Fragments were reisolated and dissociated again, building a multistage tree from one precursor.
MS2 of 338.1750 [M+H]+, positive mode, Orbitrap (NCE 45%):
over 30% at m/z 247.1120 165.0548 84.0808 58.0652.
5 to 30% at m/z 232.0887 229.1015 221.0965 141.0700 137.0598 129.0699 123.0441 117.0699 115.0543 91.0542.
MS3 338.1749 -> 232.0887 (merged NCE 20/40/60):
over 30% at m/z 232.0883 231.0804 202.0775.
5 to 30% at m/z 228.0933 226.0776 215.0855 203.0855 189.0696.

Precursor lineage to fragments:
C21H24NO3+ -(C4H12NO2)-> C17H12O+
FORMULA	C21H23NO3
CLASS	Benzoxepines / Dibenzoxepines
SMILES	CN(C)CCC=C1c2ccccc2COc2ccc(CC(=O)O)cc21
NAME	Olopatadine
